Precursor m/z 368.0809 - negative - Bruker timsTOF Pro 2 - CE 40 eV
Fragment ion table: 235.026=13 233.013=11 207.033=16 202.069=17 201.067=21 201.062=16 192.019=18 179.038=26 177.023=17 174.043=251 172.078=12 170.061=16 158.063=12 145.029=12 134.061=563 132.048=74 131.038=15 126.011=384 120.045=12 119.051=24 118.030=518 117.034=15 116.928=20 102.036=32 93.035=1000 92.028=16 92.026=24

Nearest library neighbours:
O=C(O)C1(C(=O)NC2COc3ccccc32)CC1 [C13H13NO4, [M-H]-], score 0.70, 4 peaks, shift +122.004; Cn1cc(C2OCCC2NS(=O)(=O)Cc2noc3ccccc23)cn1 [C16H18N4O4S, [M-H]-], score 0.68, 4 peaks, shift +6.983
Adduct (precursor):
[M-H]-
Neutral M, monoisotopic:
369.0880
Which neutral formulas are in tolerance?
C19H16ClN3O3 (+0.4 ppm), C11H16N9O2PS (-1.0 ppm), C14H12N9O2P (+8.2 ppm), C15H11F4N5O2 (+8.9 ppm); 124 CHNOPSFCl formulas within 10 ppm
Write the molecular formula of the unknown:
C19H16ClN3O3
2D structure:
O=C(Cc1noc2ccccc12)NC1CCN(c2ccc(Cl)cc2)C1=O
